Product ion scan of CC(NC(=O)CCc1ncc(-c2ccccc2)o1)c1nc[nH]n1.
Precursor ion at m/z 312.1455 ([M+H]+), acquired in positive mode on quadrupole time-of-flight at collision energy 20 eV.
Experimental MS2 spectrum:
S (above 30% of base peak): [200.071 [C12H10NO2+]]
M (5-30%): [158.061 [C10H8NO+],199.087 [C12H11N2O+],312.146 [C16H18N5O2+]]
W (below 5%): [96.056 [C4H6N3+],113.083 [C4H9N4+]]
Ion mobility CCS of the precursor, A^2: 179.6
